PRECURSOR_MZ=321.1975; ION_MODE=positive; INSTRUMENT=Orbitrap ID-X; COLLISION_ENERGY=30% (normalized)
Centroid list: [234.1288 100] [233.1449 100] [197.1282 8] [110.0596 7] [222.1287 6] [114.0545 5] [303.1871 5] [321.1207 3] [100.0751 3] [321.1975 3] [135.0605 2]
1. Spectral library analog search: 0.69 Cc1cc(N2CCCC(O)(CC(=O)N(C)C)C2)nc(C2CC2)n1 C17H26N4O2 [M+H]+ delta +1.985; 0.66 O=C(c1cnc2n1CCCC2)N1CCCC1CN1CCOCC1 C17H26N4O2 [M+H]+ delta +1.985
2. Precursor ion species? [M+H]+
3. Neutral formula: C18H25FN2O2
4. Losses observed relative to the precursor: H2O (water) to 303.1871
5. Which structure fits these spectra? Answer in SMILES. C1CCCN(C(CNC(=O)C(C)C)Cc2cccc(F)c2)C1=O
